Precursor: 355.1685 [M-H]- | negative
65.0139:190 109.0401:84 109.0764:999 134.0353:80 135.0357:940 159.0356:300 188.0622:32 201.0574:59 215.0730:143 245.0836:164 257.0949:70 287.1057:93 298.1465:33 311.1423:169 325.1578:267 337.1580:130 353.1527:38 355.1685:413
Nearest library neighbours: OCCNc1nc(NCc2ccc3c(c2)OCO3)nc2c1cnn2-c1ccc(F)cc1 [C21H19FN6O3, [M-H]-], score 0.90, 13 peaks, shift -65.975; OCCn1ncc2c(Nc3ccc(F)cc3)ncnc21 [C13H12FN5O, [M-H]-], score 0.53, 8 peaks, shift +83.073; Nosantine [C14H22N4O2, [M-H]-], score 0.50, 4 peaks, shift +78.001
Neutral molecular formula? C18H21FN6O
Give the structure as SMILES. OCCNc1nc(NC2CCCC2)nc2c1cnn2-c1ccc(F)cc1
Which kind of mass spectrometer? Orbitrap ID-X
Energy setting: NCE 45
